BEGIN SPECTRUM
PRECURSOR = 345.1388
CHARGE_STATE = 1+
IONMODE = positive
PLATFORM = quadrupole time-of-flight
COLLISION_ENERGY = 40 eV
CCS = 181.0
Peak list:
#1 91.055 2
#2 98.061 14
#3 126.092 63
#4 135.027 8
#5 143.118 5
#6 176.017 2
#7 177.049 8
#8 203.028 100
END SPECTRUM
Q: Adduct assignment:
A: [M+H]+
Q: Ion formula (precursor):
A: C17H21N4O2S+
Q: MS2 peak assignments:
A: 203.028 C10H7N2OS+, 177.049 C9H9N2S+, 143.118 C7H15N2O+, 126.092 C7H12NO+, 98.061 C5H8NO+
Q: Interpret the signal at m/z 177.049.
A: C9H9N2S+
Q: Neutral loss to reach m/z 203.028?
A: C7H14N2O
Q: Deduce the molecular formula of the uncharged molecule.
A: C17H20N4O2S
Q: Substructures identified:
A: lactam, urea, benzene ring, thiazole
Q: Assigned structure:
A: O=C(NCCCN1CCCC1=O)Nc1nc(-c2ccccc2)cs1
